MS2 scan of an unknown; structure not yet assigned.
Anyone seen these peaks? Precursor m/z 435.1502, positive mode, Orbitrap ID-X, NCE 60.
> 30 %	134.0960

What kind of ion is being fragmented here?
[M+H]+
Anyone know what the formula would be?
C22H27ClN2O3S
Structure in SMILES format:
Clc1ccc(S(=O)(=O)N(CC(=O)NC2CCCCC2)c2ccc(C)c(C)c2)cc1
